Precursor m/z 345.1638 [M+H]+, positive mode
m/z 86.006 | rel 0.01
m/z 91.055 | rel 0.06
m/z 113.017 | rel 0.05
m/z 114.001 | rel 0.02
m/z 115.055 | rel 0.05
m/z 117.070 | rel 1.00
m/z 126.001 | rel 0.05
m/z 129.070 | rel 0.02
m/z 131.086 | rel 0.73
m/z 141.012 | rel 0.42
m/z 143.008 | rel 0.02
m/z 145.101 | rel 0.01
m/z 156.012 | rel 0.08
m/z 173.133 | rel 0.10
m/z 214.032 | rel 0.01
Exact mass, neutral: 344.1558. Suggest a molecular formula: C19H24N2O2S. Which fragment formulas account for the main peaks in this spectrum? 141.012 C5H5N2OS+; 131.086 C10H11+; 117.070 C9H9+. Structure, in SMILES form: c1(C(=O)NC2CC(C)(C)CCc3ccccc32)scnc1COC. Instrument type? Bruker timsTOF Pro 2. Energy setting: 40 eV. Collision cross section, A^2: 184.6.
